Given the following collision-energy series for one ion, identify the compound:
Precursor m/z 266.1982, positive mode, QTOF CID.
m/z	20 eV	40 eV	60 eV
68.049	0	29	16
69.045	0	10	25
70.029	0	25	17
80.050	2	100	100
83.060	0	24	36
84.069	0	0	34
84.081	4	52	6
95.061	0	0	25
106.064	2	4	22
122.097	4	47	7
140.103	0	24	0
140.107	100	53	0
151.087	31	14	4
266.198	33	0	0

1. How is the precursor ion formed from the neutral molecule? [M+H]+
2. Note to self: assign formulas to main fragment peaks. 151.087 C8H11N2O+, 95.061 C5H7N2+, 84.081 C5H10N+, 84.069 C4H8N2+, 83.060 C4H7N2+, 80.050 C5H6N+, 70.029 C3H4NO+, 69.045 C3H5N2+
3. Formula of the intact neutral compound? C13H23N5O
4. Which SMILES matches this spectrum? CC(C)CCn1cc(C(=O)N2CCNC(C)C2)nn1
